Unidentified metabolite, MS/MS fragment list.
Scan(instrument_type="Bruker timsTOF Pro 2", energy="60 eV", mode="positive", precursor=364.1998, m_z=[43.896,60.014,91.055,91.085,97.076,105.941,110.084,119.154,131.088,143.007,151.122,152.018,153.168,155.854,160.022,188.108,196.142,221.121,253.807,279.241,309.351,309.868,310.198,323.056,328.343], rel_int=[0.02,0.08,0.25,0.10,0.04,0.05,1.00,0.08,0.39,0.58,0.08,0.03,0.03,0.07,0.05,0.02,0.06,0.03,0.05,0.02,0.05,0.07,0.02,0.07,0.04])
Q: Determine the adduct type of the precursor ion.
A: [M+Na]+
Q: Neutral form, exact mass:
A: 341.2103
Q: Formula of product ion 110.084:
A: C6H10N2+
Q: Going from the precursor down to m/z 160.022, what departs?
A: C14H22N
Q: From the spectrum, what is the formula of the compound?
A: C20H27N3O2
Q: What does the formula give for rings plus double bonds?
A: 9
Q: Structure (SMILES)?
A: C1c2ccccc2CCC1N(C)C(=O)CCc1nc(C(C)(C)C)no1
Q: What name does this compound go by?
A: 3-(3-tert-butyl-1,2,4-oxadiazol-5-yl)-N-methyl-N-(1,2,3,4-tetrahydronaphthalen-2-yl)propanamide
